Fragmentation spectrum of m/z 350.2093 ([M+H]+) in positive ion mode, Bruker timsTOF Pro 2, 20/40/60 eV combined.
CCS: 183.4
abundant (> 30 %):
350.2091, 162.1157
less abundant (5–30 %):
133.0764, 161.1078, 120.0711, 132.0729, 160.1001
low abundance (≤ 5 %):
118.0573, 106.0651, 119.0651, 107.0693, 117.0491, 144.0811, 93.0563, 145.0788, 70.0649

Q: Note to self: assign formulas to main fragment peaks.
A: 162.1157 C10H14N2+, 161.1078 C10H13N2+, 160.1001 C10H12N2+, 133.0764 C8H9N2+
Q: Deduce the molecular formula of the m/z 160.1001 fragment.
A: C10H12N2+
Q: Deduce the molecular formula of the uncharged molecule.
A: C19H23N7
Q: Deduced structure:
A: Cc1cc(C)n(-c2cncc(NCc3ccnc(N4CCCC4)c3)n2)n1
